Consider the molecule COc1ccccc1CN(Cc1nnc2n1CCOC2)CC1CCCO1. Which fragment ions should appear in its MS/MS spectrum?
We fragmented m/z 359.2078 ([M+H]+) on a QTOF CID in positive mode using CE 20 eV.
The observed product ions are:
m/z 121.0651/0.138 = C8H9O+;234.1495/1.000 = C14H20NO2+;246.1240/0.065;359.2083/0.212 = C19H27N4O3+
CCS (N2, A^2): 179.1
